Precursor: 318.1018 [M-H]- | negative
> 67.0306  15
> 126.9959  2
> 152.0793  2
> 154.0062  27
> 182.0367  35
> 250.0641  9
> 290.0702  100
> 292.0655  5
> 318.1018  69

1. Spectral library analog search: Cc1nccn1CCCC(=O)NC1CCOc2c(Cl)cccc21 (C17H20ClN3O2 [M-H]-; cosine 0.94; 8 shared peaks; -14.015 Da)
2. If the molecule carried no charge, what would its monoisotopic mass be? 319.1088
3. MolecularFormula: C16H18ClN3O2
4. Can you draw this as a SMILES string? O=C(CCCn1cccn1)NC1CCOc2c(Cl)cccc21
5. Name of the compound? N-(8-chloro-3,4-dihydro-2H-1-benzopyran-4-yl)-4-(1H-pyrazol-1-yl)butanamide
6. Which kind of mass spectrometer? Bruker timsTOF Pro 2
7. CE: 20 eV
8. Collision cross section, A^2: 175.2
